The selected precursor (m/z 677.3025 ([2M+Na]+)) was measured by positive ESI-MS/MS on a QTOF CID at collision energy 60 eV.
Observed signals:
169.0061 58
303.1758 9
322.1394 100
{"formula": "C18H21N3O3", "smiles": "C1CCN(c2ccc(-c3nc(C4(OC)CCC4)no3)cc2)C(=O)C1"}
